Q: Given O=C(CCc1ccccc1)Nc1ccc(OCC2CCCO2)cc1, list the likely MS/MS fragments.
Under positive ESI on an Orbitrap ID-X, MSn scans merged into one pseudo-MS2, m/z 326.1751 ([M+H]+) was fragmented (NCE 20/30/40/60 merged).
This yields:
+++ above 30% of base peak: 85.0646 [C5H9O+]; 105.0697 [C8H9+]; 242.1177 [C15H16NO2+]; 326.1750 [C20H24NO3+] | ++ 5-30%: 43.0177 [C2H3O+]; 51.0229 [C4H3+]; 57.0697 [C4H9+]; 65.0384 [C5H5+]; 67.0540 [C5H7+]; 77.0384 [C6H5+]; 91.0540 [C7H7+]; 110.0599 [C6H8NO+]
